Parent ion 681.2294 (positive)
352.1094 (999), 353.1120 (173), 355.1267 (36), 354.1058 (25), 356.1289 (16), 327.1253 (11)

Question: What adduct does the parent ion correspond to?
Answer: [2M+Na]+
Question: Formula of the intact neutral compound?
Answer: C17H19N3O2S
Question: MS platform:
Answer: Bruker timsTOF Pro 2
Question: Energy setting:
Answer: 40 eV
Question: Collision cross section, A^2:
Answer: 256.9
